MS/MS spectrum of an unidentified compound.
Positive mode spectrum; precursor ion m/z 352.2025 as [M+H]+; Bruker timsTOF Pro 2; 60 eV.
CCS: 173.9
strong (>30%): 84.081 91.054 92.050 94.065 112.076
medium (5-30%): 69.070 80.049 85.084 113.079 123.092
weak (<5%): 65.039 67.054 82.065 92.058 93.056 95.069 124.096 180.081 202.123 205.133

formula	C21H25N3O2
smiles	C(c1cccnc1)N(C)C(=O)C1CCCN(C(=O)Cc2ccccc2)C1
